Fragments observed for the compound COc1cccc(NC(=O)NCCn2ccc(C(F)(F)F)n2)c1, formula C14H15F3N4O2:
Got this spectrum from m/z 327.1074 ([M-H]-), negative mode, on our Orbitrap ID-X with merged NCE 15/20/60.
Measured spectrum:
• (135.0168 100)
• (107.0369 74)
• (204.0383 43)
• (122.0605 40)
• (41.9980 7)
• (87.0043 6)
• (327.1093 4)
